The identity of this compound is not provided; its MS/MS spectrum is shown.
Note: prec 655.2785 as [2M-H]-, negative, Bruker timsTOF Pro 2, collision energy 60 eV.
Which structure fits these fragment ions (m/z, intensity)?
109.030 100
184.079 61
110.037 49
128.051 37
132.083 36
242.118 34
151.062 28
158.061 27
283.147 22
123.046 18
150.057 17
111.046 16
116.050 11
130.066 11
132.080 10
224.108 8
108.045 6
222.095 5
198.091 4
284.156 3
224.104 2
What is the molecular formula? C18H20N2O4
Translate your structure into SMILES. Cc1noc(C)c1C(C)C(=O)N1CCC(C(=O)O)c2ccccc21
Assigned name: 1-[2-(3,5-dimethyl-1,2-oxazol-4-yl)propanoyl]-1,2,3,4-tetrahydroquinoline-4-carboxylic acid
